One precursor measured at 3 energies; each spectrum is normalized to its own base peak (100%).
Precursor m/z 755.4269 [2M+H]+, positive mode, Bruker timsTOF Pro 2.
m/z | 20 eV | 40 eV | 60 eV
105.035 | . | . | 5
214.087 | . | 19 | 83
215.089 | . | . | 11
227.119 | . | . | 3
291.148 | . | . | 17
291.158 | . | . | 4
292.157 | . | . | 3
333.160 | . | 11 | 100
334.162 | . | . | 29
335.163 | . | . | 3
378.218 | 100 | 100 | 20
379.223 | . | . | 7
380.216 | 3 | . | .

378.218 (C23H28N3O2+) is most intense at low collision energy but is overtaken by 333.160 (C21H21N2O2+) at high collision energy.
- Fragmentation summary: 378.218 C23H28N3O2+, 333.160 C21H21N2O2+, 291.148 C19H19N2O+, 214.087 C13H12NO2+
- What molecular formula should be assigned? C23H27N3O2
- 2D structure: Cc1cc(CN(C)C)cc(NC(=O)CCCc2ncc(-c3ccccc3)o2)c1
